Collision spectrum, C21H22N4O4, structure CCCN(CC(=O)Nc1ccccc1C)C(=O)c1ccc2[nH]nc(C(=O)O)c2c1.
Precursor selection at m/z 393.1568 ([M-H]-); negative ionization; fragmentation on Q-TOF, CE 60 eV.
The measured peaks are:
101.0391 5
106.0662 57
116.0363 14
116.0720 4
117.0452 100
129.0465 6
130.0524 8
132.0447 3
142.0421 4
144.0315 3
145.0401 31
170.0357 16
171.0430 50
174.0689 3
184.0513 18
185.0601 21
186.0921 5
199.0391 12
205.1343 14
214.0986 51
CCS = 198.2
